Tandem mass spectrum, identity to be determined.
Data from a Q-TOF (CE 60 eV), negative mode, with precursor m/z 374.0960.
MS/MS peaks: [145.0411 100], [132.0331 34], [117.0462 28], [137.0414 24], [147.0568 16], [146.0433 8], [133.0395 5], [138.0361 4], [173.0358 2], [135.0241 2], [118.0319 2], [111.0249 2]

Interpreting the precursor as [M-H]- gives M = 374.0960 + 1.0073, i.e. 375.1033 Da.
Accurate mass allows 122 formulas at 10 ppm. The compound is C18H15F2N3O4 (+0.6 ppm, 12 rings plus double bonds).
The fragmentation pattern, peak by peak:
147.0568 C8H7N2O-, loss of C10H7F2NO3
145.0411 C8H5N2O-, loss of C10H9F2NO3
137.0414 C8H6FO-, loss of C10H8FN3O3
132.0331 C7H4N2O-, loss of C11H10F2NO3
117.0462 C7H5N2-, loss of C11H9F2NO4
Hence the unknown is O=C(O)CC(NC(=O)Cn1c(=O)[nH]c2ccccc21)c1ccc(F)cc1F, corresponding to C18H15F2N3O4.
